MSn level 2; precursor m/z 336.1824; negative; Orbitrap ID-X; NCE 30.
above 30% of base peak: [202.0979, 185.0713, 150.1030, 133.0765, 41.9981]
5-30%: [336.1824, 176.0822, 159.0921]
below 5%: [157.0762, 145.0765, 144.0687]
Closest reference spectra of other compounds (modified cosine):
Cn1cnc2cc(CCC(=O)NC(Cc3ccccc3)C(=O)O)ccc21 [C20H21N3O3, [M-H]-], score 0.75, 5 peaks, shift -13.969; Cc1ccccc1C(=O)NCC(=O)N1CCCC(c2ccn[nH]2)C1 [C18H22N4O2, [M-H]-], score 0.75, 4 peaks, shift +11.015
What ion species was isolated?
[M-H]-
Formulas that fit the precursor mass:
C19H31NS2 (-0.3 ppm), C15H28FNO6 (-1.2 ppm), C19H23N5O (-1.7 ppm), C11H25ClFN9 (-2.6 ppm), C13H28ClN5O3 (+4.8 ppm); 11 CHNOPSFCl formulas within 5 ppm
Composition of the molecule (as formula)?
C19H23N5O
What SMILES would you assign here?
CCc1nc2ccccc2n1CC(=O)N1CCCCC1c1ncc[nH]1
